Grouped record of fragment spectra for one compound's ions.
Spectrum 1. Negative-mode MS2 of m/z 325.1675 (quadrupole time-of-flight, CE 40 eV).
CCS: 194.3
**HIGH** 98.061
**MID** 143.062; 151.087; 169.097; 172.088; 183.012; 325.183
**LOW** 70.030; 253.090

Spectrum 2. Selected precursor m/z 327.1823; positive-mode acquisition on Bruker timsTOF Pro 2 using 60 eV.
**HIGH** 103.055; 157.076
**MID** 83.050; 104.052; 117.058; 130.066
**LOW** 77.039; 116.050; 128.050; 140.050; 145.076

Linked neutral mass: 326.1748 from 325.1675 as [M-H]-; 326.1750 from 327.1823 as [M+H]+
1. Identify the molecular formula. C18H22N4O2
2. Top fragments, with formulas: from the [M+H]+ precursor, 157.076 C10H9N2+; 83.050 C5H7O+; 77.039 C6H5+
3. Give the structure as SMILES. CC1CC1C(=O)NCCC(=O)NCc1ncc(-c2ccccc2)[nH]1
